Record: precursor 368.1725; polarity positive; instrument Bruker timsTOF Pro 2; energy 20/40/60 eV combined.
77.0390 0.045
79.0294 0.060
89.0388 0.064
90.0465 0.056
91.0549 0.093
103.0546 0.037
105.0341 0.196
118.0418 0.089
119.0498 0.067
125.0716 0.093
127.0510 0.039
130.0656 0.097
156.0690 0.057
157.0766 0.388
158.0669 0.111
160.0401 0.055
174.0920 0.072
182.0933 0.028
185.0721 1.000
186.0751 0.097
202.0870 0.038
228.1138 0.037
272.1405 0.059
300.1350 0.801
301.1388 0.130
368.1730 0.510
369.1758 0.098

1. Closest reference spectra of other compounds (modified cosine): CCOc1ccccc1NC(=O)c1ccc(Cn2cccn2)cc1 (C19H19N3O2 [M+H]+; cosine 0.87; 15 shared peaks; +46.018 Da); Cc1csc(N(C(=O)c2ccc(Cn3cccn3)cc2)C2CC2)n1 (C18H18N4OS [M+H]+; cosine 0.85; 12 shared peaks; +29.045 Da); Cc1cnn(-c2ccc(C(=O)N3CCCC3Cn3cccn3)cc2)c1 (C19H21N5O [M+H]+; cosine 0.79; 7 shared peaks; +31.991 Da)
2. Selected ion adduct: [M+H]+
3. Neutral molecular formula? C19H21N5O3
4. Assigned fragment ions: 300.1350 C16H18N3O3+, 185.0721 C11H9N2O+, 157.0766 C10H9N2+
5. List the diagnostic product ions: 105.0341 = benzoyl; 91.0549 = benzyl/tropylium
6. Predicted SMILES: CCc1nnc(C2CN(C(=O)c3ccc(Cn4cccn4)cc3)CCO2)o1
